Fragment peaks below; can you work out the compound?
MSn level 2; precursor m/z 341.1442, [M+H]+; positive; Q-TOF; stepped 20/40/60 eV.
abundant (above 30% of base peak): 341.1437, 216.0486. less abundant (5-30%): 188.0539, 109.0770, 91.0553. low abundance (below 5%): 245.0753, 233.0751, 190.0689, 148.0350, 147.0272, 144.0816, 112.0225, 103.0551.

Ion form [M+H]+; neutral M computed as 341.1442 - 1.0073 = 340.1369.
Mass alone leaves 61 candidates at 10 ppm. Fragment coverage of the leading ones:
C15H21FN4O2S 0.0 ppm, 100%
C16H25N2O2PS -1.5 ppm, 100%
C18H20N4OS +3.4 ppm, 100%
C10H16N10O4 +3.9 ppm, 99%
C15H18F2N4O3 +6.5 ppm, 100%
C18H20N4OS and C15H18F2N4O3 tie on the fragments. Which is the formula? C18H20N4OS (+3.4 ppm, RDBE 11).
Subformula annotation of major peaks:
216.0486 C12H10NOS+, loss of C6H11N3
188.0539 C11H10NS+, loss of C7H11N3O
109.0770 C6H9N2+, loss of C12H12N2OS
91.0553 C7H7+, loss of C11H14N4OS; benzyl/tropylium
Fragment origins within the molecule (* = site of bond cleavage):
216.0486 *C(=O)c1sc(Cc2ccccc2)nc1C
188.0539 *c1sc(Cc2ccccc2)nc1C
109.0770 *CCc1ccnn1C
91.0553 *Cc1ccccc1
These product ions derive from n1c(Cc2ccccc2)sc(C(=O)NCCc2ccnn2C)c1C, molecular formula C18H20N4OS.
